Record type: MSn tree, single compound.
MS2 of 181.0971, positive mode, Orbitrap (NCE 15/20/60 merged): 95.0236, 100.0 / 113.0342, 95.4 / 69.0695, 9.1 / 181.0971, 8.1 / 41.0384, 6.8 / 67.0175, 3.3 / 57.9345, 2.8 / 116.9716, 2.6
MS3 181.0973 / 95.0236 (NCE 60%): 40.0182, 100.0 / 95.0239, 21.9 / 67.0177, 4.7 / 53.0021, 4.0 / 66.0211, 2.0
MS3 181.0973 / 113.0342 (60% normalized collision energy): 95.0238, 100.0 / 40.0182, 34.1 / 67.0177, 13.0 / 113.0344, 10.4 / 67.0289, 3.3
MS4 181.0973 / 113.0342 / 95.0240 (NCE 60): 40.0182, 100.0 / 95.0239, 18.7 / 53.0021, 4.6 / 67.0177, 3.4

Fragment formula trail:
C9H13N2O2+, minus C5H10O gives C4H3N2O+
C9H13N2O2+, minus C5H8 gives C4H5N2O2+, minus H2O gives C4H3N2O+
Adduct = [M+H]+
Formula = C9H12N2O2
Smiles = O=C(O)c1ccnn1C1CCCC1
